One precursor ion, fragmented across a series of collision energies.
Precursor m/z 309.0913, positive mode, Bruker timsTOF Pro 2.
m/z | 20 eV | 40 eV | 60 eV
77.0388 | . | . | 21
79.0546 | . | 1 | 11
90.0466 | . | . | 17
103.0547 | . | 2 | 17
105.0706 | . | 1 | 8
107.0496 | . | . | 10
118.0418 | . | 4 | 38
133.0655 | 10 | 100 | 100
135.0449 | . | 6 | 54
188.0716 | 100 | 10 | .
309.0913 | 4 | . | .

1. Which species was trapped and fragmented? [M+H]+
2. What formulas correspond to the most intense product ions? 188.0716 C11H10NO2+; 90.0466 C7H6+; 79.0546 C6H7+; 77.0388 C6H5+
3. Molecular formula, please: C14H16N2O4S
4. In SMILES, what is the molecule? COc1ccc(-c2cnc(CN3CCCS3(=O)=O)o2)cc1
